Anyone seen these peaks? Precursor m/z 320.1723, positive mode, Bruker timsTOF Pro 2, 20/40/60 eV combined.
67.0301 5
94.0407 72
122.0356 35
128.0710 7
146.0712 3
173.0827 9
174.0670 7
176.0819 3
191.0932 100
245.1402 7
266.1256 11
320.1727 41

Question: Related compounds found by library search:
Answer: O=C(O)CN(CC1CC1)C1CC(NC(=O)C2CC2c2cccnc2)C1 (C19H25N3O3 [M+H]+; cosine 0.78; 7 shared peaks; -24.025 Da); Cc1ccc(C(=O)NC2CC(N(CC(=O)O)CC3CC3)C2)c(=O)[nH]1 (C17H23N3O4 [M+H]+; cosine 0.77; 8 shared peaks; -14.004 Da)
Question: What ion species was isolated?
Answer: [M+H]+
Question: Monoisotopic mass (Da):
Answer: 319.1644
Question: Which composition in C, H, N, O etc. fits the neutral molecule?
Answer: C15H21N5O3
Question: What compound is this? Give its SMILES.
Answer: Nc1nccnc1C(=O)NC1CC(N(CC(=O)O)CC2CC2)C1
